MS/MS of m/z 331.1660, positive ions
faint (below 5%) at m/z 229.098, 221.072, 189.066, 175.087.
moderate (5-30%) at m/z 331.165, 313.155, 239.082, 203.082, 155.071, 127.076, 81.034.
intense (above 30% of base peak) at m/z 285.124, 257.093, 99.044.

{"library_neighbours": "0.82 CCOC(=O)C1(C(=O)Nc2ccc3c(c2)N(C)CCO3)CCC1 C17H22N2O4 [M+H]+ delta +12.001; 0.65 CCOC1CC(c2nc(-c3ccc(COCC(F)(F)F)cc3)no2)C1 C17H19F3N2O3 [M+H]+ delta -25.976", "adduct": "[M+H]+", "neutral_mass": "330.1580", "formula": "C18H22N2O4", "fragments": "285.124 C16H17N2O3+, 257.093 C14H13N2O3+, 127.076 C7H11O2+, 99.044 C5H7O2+, 81.034 C5H5O+", "smiles": "CCOC(=O)C1(C(=O)Nc2cccc(N3CCCC3=O)c2)CCC1", "instrument": "Bruker timsTOF Pro 2", "collision_energy": "20/40/60 eV combined", "ccs": "181.2"}
